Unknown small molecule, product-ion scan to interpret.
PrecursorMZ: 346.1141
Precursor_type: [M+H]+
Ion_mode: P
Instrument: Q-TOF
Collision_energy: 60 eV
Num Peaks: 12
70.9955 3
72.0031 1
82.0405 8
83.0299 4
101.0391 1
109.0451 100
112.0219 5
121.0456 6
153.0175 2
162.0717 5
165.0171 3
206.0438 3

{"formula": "C16H16FN5OS", "smiles": "Cc1nc(Cc2ccc(F)cc2)sc1C(=O)N(C)Cc1nnc[nH]1"}
